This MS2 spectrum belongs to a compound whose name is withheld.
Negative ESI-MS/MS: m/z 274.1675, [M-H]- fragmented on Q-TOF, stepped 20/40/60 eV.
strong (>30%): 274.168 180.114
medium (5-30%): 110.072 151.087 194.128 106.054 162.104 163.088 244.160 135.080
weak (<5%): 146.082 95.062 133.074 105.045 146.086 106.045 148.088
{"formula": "C14H21N5O", "smiles": "Cc1c[nH]nc1CNCC1CCCOC1c1cn[nH]c1"}
